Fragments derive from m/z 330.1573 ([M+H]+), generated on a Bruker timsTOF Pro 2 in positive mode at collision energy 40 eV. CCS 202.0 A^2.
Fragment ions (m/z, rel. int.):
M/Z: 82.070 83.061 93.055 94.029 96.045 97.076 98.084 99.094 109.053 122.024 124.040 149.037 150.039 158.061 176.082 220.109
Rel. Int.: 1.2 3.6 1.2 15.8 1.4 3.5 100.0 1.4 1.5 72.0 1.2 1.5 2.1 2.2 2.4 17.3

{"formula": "C16H19N5O3", "rdbe": "10", "smiles": "CN1CCN(C(=O)c2cncc(O)c2)CC1c1nc(C2CC2)no1", "name": "5-[3-(3-cyclopropyl-1,2,4-oxadiazol-5-yl)-4-methylpiperazine-1-carbonyl]pyridin-3-ol"}
